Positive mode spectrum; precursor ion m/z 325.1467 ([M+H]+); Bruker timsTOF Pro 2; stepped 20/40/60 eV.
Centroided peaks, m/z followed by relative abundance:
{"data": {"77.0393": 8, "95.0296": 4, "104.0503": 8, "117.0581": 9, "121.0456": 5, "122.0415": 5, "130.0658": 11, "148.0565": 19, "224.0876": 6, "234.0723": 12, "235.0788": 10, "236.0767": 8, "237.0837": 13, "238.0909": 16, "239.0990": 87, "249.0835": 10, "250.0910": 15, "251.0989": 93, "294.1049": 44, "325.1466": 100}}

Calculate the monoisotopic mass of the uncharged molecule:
324.1386
Determine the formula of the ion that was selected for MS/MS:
C18H18FN4O+
Which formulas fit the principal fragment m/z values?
294.1049 C17H13FN3O+; 251.0989 C16H12FN2+; 250.0910 C16H11FN2+; 239.0990 C15H12FN2+; 238.0909 C15H11FN2+
Formula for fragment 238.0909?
C15H11FN2+
Name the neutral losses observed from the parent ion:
CH5N (methylamine) to 294.1049
Formula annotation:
C18H17FN4O
IHD?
12
What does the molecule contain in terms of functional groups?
urea; benzene ring; pyrazole; aryl fluoride
Structure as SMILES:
CNC(=O)NCc1cn(-c2ccccc2)nc1-c1ccc(F)cc1
What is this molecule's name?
1-{[3-(4-fluorophenyl)-1-phenyl-1H-pyrazol-4-yl]methyl}-3-methylurea
